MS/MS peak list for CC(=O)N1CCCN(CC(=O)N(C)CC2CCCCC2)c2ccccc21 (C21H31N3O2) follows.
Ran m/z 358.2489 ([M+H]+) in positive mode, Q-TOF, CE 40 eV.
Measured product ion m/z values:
119.061 (3) [C7H7N2+] 120.069 (4) [C7H8N2+] 133.077 (18) [C8H9N2+] 146.084 (3) [C9H10N2+] 159.092 (2) [C10H11N2+] 161.108 (100) [C10H13N2+] 203.119 (7) [C12H15N2O+]
CCS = 187.7
